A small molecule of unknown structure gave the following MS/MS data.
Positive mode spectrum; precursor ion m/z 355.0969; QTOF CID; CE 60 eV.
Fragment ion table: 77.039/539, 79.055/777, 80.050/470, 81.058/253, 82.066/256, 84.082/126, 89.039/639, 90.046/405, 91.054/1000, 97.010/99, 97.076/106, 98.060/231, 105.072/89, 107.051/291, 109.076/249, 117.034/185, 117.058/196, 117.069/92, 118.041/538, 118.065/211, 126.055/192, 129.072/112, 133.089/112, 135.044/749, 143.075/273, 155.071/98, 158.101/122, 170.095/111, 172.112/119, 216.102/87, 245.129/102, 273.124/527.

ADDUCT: [M+H]+
NEUTRAL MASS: 354.0886
PRECURSOR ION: C15H19N2O6S+
FRAGMENTS: 135.044 C8H7O2+, 91.054 C7H7+, 79.055 C6H7+
DIAGNOSTIC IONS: 77.039 = phenyl
FORMULA: C15H18N2O6S
RDBE: 8
GROUPS: carboxylic acid; lactam; sulfonamide; benzene ring; piperidine; morpholine
SMILES: Cc1cc(S(=O)(=O)N2CCC3OCC(=O)NC3C2)ccc1C(=O)O
